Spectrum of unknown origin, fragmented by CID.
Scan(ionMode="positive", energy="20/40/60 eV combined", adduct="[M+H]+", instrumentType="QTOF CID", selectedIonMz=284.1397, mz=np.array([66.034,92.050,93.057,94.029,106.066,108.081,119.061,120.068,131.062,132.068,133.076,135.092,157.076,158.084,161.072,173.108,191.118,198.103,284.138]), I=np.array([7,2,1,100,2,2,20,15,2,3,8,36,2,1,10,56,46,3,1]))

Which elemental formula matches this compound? C16H17N3O2
Functional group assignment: amide, lactam, benzene ring
Tentative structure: c1(C(=O)N2CC(C)C(=O)N(C)c3ccccc32)ccc[nH]1
